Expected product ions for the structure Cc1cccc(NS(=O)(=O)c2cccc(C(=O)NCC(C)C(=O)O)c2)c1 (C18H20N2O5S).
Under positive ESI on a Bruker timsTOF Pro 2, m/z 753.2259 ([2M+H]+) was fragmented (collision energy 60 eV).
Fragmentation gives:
m/z;Abundance;label
69.0355;0.02;
106.0656;0.04;C7H8N+
107.0733;0.42;C7H9N+
122.0605;0.04;C7H8NO+
210.0919;0.14;
274.0535;1.00;C14H12NO3S+
359.1057;0.24;C18H19N2O4S+
CCS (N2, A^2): 262.3
